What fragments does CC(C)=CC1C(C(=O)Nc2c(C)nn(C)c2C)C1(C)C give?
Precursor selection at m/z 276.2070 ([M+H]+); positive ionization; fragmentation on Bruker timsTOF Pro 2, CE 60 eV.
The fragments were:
77.039 (71) C6H5+, 79.055 (96) C6H7+, 81.071 (93) C6H9+, 83.061 (76), 93.071 (58) C7H9+, 109.077 (75) C6H9N2+, 124.087 (100) C6H10N3+, 152.082 (66) C7H10N3O+
Ion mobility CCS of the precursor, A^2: 179.3
